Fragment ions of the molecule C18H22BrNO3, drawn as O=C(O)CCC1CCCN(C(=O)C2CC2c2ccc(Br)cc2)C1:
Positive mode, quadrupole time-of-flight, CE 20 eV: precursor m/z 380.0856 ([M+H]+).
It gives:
380.086 577
362.076 41
222.975 234
158.118 356
144.057 695
140.107 999
96.081 38
Collision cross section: 180.8
